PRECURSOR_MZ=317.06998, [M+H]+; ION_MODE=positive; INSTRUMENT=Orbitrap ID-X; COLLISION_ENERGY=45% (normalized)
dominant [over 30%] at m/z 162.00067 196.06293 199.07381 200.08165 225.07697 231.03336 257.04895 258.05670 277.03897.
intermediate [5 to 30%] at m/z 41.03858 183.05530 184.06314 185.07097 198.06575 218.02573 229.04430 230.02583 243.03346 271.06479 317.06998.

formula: C14H12N4O3S
smiles: C=CCn1c(=O)c2ccccc2n2c(SCC(=O)O)nnc12
